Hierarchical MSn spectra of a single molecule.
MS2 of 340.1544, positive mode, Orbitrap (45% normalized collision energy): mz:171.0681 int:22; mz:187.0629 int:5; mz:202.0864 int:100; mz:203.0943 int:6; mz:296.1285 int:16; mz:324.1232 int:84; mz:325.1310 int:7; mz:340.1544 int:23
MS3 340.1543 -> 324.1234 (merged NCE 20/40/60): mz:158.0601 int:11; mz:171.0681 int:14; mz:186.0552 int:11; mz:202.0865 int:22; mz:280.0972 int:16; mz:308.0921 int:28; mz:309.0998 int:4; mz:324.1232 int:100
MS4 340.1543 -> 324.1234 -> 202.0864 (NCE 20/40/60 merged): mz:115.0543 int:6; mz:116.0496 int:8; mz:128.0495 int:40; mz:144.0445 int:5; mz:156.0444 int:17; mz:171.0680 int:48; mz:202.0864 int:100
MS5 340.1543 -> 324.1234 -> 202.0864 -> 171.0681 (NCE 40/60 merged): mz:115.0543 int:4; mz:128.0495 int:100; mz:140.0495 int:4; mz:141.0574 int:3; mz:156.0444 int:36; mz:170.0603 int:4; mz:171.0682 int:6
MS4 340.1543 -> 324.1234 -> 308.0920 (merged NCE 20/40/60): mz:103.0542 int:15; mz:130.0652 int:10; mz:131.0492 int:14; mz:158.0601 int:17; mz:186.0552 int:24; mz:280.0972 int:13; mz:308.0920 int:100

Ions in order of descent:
C20H22NO4+ -(CH4)-> C19H18NO4+ -(C7H6O2)-> C12H12NO2+ -(CH3O)-> C11H9NO+
C20H22NO4+ -(CH4)-> C19H18NO4+ -(CH4)-> C18H14NO4+
- Which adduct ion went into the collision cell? [M+H]+
- What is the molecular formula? C20H21NO4
- What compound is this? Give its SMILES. c12cc(OC)c(OC)cc1ccnc2Cc1ccc(OC)c(OC)c1
- Proper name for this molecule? papaverine
- Isolated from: Papaver somniferum, Papaver triniifolium and 3 more
